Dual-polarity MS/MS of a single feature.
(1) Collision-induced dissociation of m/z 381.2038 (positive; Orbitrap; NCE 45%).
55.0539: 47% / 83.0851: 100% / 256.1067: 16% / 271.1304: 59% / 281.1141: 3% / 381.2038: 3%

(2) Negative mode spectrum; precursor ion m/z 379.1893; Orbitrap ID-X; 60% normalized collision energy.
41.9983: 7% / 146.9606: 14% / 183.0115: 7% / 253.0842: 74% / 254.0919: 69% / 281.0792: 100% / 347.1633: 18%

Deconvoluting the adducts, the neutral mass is 380.1965 from 381.2038 as [M+H]+, 380.1966 from 379.1893 as [M-H]-.
FORMULA	C20H24N6O2
FRAGMENTS	from the [M-H]- precursor, 347.1633 C19H19N6O-, 281.0792 C13H9N6O2-, 253.0842 C12H9N6O-, 41.9983 CNO-
SMILES	COc1ccc(Nc2ncnc3c2cnn3C)cc1NC(=O)C1CCCCC1
